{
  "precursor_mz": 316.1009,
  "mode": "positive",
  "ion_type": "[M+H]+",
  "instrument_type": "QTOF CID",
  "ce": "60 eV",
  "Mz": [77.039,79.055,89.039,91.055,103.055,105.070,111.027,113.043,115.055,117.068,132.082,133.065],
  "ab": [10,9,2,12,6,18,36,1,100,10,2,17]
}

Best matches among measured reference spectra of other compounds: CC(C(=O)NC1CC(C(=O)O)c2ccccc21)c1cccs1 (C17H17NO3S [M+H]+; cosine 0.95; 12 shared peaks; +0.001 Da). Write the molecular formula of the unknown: C17H17NO3S. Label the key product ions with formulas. 133.065 C9H9O+, 115.055 C9H7+, 111.027 C6H7S+, 105.070 C8H9+, 103.055 C8H7+, 91.055 C7H7+, 79.055 C6H7+, 77.039 C6H5+. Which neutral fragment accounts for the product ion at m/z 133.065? C8H9NO2S. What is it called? 3-[2-(5-methylthiophen-2-yl)acetamido]-2,3-dihydro-1H-indene-1-carboxylic acid. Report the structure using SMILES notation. Cc1ccc(CC(=O)NC2CC(C(=O)O)c3ccccc32)s1.
